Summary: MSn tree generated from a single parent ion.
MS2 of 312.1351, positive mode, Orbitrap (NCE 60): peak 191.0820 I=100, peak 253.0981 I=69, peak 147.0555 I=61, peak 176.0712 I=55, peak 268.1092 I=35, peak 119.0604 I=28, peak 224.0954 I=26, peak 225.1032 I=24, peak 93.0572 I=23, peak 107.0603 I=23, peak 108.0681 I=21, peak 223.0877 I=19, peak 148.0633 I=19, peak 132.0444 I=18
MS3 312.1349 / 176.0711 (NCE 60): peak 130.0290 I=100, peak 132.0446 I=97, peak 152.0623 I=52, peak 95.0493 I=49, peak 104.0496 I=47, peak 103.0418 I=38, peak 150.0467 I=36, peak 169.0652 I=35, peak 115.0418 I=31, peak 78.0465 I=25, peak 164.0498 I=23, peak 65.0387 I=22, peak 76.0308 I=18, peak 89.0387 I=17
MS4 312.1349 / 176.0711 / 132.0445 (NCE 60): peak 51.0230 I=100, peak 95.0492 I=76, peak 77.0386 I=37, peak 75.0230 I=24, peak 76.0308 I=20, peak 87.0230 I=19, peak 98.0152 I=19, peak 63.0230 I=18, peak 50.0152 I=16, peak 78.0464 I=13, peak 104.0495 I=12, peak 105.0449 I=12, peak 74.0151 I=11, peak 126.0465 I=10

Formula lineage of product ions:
C17H18N3O3+, minus C7H8N2O gives C10H10NO2+, minus C2H4O gives C8H6NO+
Adduct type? [M+H]+. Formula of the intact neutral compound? C17H17N3O3. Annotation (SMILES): COc1cc2c(cc1OC)C(c1ccc(N)cc1)=NNC(=O)C2. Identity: CFM-2.
